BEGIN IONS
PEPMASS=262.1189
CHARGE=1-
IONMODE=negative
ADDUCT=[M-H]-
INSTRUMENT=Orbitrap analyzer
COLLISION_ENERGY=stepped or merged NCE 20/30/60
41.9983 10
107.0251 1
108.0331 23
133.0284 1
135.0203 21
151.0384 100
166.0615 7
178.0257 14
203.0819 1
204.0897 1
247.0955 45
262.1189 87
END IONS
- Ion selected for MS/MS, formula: C13H16N3O3-
- Determine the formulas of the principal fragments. 247.0955 C12H13N3O3-, 178.0257 C7H4N3O3-, 166.0615 C7H8N3O2-, 151.0384 C6H5N3O2-, 135.0203 C6H3N2O2-, 108.0331 C5H4N2O-, 41.9983 CNO-
- Peak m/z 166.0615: C7H8N3O2-
- Which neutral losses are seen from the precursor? CH3 (a methyl radical) to 247.0955
- Substructure-indicative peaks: 41.9983 = cyanate
- Which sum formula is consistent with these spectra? C13H17N3O3
- Groups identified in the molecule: amide, methoxy, pyridine
- Structure, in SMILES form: COc1ncc(NC(=O)C2CC2(C)C)cc1C(N)=O
